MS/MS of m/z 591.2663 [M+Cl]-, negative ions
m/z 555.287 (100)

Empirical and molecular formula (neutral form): C31H44N2O5S
Q: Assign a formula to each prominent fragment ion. 555.287 C31H43N2O5S-
Which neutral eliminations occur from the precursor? ClH (hydrogen chloride) to 555.287
Degrees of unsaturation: 11
Assigned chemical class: Organic oxygen compounds > Organooxygen compounds > Carbonyl compounds
Functional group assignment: ketone, tertiary amine, aniline nitrogen, sulfonamide, benzene ring, furan
What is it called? Dronedarone
Candidate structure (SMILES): CCCCc1oc2ccc(NS(C)(=O)=O)cc2c1C(=O)c1ccc(OCCCN(CCCC)CCCC)cc1
Which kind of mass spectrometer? Orbitrap ID-X
Energy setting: NCE 15%
